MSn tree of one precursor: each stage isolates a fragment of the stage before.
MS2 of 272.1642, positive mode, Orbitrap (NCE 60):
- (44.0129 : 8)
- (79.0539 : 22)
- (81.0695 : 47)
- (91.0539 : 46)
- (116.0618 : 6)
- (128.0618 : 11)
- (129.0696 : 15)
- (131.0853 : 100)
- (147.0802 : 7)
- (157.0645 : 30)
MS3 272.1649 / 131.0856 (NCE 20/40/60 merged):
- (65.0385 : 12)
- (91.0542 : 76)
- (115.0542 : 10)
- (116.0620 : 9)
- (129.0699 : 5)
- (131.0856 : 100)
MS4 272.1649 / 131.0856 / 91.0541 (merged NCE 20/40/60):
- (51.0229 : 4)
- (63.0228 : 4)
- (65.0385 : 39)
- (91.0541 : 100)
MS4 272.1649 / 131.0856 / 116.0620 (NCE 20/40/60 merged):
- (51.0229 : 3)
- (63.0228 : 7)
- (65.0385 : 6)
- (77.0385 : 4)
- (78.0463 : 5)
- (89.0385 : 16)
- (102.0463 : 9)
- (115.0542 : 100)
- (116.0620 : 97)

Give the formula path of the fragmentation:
C17H22NO2+, minus C7H11NO2 gives C10H11+, minus C3H4 gives C7H7+
C17H22NO2+, minus C7H11NO2 gives C10H11+, minus CH3 gives C9H8+
Precursor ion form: [M+H]+
What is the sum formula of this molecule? C17H21NO2
Best-matching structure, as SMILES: O=C(NC1CCC(O)CC1)c1ccc2c(c1)CCC=C2
